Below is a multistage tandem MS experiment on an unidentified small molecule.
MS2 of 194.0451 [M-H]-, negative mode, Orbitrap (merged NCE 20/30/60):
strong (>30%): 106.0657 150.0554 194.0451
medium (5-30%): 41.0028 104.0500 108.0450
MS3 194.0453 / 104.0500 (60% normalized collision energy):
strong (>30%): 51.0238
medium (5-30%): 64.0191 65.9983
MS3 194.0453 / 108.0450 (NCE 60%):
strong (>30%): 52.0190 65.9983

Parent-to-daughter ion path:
C9H8NO4-, minus C2H2O4 gives C7H6N-
C9H8NO4-, minus C3H2O3 gives C6H6NO-
1. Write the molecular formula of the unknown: C9H9NO4
2. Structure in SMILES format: O=C(O)c1c(O)cc(=O)n2c1CCC2
